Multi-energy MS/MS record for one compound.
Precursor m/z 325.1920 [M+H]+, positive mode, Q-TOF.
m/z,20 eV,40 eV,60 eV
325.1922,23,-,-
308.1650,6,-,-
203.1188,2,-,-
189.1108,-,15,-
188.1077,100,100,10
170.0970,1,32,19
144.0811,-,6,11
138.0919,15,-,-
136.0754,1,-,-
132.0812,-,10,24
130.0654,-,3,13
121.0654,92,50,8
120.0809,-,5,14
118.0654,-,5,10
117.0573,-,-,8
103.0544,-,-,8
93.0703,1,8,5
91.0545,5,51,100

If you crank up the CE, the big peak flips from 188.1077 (C12H14NO+) to 91.0545 (C7H7+).
Base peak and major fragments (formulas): 188.1077 C12H14NO+; 170.0970 C12H12N+; 144.0811 C10H10N+; 138.0919 C8H12NO+; 132.0812 C9H10N+; 130.0654 C9H8N+; 121.0654 C8H9O+; 120.0809 C8H10N+
Deduce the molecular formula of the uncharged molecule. C20H24N2O2
Output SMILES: COc1ccccc1CNC(C)c1cccc(N2CCCC2=O)c1
